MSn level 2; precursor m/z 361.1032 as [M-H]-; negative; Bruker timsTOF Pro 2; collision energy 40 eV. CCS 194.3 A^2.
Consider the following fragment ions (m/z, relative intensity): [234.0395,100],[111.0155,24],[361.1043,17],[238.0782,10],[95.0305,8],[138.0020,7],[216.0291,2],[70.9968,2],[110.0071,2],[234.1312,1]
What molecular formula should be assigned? C18H19FN2O3S. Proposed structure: Cc1cc(NC(=O)c2cccc(F)c2)sc1C(=O)NCC1CCOC1.
